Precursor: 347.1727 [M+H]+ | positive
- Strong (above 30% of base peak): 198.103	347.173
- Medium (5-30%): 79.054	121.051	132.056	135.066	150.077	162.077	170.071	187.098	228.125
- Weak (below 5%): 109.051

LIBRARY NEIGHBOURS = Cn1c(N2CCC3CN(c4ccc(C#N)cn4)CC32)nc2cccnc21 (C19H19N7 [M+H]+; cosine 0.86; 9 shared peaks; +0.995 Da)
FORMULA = C18H18N8
SMILES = n1ccn2c(C)nnc2c1N1CCC2CN(c3ccc(C#N)cn3)CC21
INSTRUMENT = Orbitrap ID-X
COLLISION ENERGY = stepped or merged NCE 20/45/60
